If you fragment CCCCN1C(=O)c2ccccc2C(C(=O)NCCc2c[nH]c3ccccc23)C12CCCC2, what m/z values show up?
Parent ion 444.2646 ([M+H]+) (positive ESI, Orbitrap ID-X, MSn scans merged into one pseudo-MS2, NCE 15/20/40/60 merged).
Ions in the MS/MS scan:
mz,intensity
41.0386,6
57.0698,7
67.0541,14
84.0806,36
140.1432,100
